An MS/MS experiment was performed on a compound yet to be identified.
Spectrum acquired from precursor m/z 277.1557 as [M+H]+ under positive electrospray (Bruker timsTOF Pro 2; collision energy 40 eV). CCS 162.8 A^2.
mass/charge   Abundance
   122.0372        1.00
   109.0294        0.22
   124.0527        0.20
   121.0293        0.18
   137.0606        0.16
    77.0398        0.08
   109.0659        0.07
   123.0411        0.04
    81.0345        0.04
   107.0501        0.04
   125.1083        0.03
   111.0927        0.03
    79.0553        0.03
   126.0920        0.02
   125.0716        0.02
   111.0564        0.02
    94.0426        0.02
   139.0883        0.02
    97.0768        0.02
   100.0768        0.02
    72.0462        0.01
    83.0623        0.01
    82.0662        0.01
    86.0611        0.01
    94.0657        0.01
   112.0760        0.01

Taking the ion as [M+H]+, the neutral mass is 277.1557 - 1.0073 = 276.1484 Da.
Of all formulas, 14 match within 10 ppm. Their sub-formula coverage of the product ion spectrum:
C12H21FN2O4 -0.4 ppm, 25%
C15H20N2O3 +3.7 ppm, 93%
C10H21ClN6O +6.8 ppm, 68%
C9H21N6O2P +7.5 ppm, 89%
C8H17FN8O2 +9.3 ppm, 85%
Highest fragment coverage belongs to C15H20N2O3, which deviates by +3.7 ppm and has RDBE 7.
Key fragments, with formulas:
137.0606 C8H9O2+, loss of C7H12N2O
124.0527 C7H8O2+, loss of C8H13N2O
122.0372 C7H6O2+, loss of C8H15N2O
121.0293 C7H5O2+, loss of C8H16N2O
109.0659 C7H9O+, loss of C8H12N2O2
109.0294 C6H5O2+, loss of C9H16N2O
107.0501 C7H7O+, loss of C8H14N2O2
81.0345 C5H5O+, loss of C10H16N2O2
77.0398 C6H5+, loss of C9H16N2O3; phenyl
Possible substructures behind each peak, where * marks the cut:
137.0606 *COc1ccccc1OC
124.0527 *Oc1ccccc1OC
122.0372 *Oc1ccccc1OC
121.0293 *Oc1ccccc1OC
Structure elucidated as CCN(CC(C)C#N)C(=O)COc1ccccc1OC; its formula is C15H20N2O3.
